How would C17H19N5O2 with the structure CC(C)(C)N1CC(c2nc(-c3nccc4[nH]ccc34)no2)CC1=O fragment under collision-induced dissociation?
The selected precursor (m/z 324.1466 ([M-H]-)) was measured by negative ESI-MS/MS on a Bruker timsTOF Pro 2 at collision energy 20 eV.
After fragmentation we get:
over 30%: 157.0518 [C8H5N4-]	324.1472 [C17H18N5O2-] | 5 to 30%: 208.1095 [C10H14N3O2-]	281.1407 [C16H17N4O-] | up to 5%: 225.0780 [C12H9N4O-]
